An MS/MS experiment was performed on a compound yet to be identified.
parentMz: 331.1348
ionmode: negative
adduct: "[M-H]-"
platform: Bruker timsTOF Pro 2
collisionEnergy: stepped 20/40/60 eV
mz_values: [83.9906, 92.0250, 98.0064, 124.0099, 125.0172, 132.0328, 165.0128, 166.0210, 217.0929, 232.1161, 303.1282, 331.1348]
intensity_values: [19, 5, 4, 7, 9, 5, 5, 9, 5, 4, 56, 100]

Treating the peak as [M-H]- leaves a neutral of 331.1348 + 1.0073 = 332.1421 Da.
Accurate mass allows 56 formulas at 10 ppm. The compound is C15H20N6OS (+0.4 ppm, 9 rings plus double bonds).
Peak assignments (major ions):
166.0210 C5H4N5S-, loss of C10H15NO
125.0172 C5H5N2S-, loss of C10H14N4O
124.0099 C5H4N2S-, loss of C10H15N4O
98.0064 C4H4NS-, loss of C11H15N5O
83.9906 C3H2NS-, loss of C12H17N5O
Fragment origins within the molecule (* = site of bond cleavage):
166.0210 *Cc1nc(-c2nn[nH]n2)cs1
98.0064 *Cc1nc(*)cs1
83.9906 *c1csc(*)n1
Result: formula C15H20N6OS, SMILES CC(C)=CC1C(C(=O)NCc2nc(-c3nn[nH]n3)cs2)C1(C)C
